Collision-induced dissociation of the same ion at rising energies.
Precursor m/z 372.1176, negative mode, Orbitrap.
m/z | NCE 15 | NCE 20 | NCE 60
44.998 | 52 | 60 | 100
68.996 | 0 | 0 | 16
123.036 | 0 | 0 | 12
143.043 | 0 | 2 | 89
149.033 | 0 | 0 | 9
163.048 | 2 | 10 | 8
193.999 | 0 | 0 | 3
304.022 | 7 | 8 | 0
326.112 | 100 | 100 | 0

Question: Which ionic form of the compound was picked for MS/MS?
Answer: [M+HCOO]-
Question: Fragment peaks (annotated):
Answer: 326.112 C15H15F3N3O2-, 163.048 C6H6F3N2-, 143.043 C6H5F2N2-, 123.036 C6H4FN2-, 68.996 CF3-
Question: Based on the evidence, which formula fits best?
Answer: C15H16F3N3O2
Question: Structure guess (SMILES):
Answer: COc1ccc(CNC(=O)Cn2nc(C(F)(F)F)cc2C)cc1
